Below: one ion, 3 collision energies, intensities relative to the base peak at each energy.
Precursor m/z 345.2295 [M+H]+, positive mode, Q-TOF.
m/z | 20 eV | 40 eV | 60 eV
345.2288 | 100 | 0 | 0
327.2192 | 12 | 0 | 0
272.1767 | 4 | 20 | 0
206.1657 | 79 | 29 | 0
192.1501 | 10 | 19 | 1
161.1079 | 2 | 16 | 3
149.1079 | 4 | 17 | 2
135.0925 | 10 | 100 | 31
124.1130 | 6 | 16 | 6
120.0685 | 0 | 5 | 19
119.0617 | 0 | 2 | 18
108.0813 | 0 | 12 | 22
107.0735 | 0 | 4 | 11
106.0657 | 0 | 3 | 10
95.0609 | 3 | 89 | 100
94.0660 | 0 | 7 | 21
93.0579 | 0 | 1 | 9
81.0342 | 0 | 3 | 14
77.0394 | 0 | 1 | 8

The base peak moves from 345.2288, C19H29N4O2+, at the lowest energy to 95.0609, C5H7N2+, at the highest.
FRAGMENTS: 327.2192 C19H27N4O+; 272.1767 C16H22N3O+; 206.1657 C12H20N3+; 192.1501 C11H18N3+; 161.1079 C10H13N2+; 149.1079 C9H13N2+; 135.0925 C8H11N2+; 124.1130 C8H14N+
FORMULA: C19H28N4O2
SMILES: c1(C2C(CN(C)C(=O)Cc3ccoc3)CCCN2CC)cnn(C)c1
